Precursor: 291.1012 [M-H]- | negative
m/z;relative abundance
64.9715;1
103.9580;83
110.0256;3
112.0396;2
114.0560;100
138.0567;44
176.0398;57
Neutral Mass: 292.1093
Formula: C11H20N2O5S
Fragments: 176.0398 C6H10NO3S-, 138.0567 C7H8NO2-, 114.0560 C5H8NO2-, 103.9580 C2O3S-
Smiles: CCN(CC)S(=O)(=O)CC(=O)N1CCCC1C(=O)O
Name: (2R)-1-[2-(diethylsulfamoyl)acetyl]pyrrolidine-2-carboxylic acid
Instrument: Bruker timsTOF Pro 2
Collision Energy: 40 eV
Ccs: 164.3
